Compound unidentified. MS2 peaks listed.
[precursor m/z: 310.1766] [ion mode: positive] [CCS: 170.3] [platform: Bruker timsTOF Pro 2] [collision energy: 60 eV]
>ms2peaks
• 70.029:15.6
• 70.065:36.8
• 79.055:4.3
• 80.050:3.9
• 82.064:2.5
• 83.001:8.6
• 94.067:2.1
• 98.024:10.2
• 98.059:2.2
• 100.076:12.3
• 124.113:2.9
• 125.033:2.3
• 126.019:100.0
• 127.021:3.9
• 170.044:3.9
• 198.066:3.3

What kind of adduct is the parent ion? [M+H]+
State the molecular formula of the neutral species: C15H23N3O4
What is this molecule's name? (cyclopropylmethyl)({[4-(3-methoxy-1,2-oxazole-5-carbonyl)morpholin-2-yl]methyl})methylamine
In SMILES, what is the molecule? COc1cc(C(=O)N2CCOC(CN(C)CC3CC3)C2)on1
